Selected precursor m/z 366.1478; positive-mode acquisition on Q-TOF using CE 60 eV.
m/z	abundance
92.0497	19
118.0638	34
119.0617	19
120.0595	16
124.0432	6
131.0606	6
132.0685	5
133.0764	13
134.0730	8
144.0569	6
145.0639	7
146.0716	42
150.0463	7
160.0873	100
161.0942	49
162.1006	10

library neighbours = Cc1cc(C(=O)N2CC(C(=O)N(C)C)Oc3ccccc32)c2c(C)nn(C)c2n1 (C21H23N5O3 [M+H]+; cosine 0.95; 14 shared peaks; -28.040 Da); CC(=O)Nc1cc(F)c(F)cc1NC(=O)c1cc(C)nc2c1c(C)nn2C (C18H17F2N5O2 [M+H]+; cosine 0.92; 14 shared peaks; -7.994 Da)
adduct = [M+H]+
formula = C18H16FN7O
fragments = 160.0873 C9H10N3+; 146.0716 C8H8N3+; 92.0497 C6H6N+
name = N-[3-fluoro-4-(1H-1,2,4-triazol-1-yl)phenyl]-1,3,6-trimethyl-1H-pyrazolo[3,4-b]pyridine-4-carboxamide
smiles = Cc1cc(C(=O)Nc2ccc(-n3cncn3)c(F)c2)c2c(C)nn(C)c2n1
